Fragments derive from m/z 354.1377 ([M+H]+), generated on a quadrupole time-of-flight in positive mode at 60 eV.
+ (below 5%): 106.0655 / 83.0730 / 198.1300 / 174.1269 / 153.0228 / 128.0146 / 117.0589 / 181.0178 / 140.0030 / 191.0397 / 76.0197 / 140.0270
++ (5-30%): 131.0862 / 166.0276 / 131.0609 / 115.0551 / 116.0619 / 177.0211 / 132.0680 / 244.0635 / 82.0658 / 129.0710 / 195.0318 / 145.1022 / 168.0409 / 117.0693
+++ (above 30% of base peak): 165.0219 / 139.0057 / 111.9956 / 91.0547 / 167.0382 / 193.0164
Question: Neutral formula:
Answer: C20H20ClN3O
Question: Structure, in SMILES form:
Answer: O=c1cc(CN2CCC(Cc3ccccc3)C2)nc2ccc(Cl)cn12
Question: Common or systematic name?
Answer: 2-[(3-benzylpyrrolidin-1-yl)methyl]-7-chloro-4H-pyrido[1,2-a]pyrimidin-4-one
